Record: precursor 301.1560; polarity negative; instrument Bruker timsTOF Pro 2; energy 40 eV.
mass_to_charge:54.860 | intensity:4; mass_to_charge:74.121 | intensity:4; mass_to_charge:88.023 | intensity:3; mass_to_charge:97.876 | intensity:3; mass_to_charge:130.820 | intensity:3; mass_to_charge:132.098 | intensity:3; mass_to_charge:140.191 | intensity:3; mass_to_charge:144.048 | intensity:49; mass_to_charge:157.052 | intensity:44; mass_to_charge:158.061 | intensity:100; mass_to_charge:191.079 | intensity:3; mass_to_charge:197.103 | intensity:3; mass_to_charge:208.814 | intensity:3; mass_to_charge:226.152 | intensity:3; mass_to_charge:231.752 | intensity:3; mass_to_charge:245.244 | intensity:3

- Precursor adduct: [M-H]-
- Formula: C17H22N2O3
- How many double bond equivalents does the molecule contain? 8
- What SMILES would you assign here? CC(C)(O)C(C)(C)NC(=O)Cn1ccc(=O)c2ccccc21
- Substance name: N-(3-hydroxy-2,3-dimethylbutan-2-yl)-2-(4-oxo-1,4-dihydroquinolin-1-yl)acetamide
